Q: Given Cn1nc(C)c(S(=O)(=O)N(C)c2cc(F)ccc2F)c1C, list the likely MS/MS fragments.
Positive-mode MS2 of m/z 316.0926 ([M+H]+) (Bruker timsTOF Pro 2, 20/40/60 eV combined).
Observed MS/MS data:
66.034 (3), 82.065 (2), 94.065 (11, C6H8N+), 95.030 (2, C6H4F+), 95.061 (6), 109.076 (18, C6H9N2+), 110.084 (91, C6H10N2+), 142.047 (18, C7H6F2N+), 143.054 (21), 173.038 (16, C6H9N2O2S+), 175.044 (2), 316.093 (100, C13H16F2N3O2S+)
CCS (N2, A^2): 163.4
